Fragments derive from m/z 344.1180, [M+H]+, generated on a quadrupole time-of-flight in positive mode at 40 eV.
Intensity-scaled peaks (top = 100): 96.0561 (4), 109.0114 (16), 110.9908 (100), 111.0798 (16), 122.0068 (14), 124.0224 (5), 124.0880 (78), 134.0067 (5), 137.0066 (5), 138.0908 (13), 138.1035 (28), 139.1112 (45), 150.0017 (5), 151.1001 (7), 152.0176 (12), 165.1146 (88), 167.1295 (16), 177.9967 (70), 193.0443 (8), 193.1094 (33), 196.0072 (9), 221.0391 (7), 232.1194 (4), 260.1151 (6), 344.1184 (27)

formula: C16H17N5O2S
smiles: CC(C)c1nnc2n1CCN(C(=O)c1cc(-c3cccs3)on1)C2
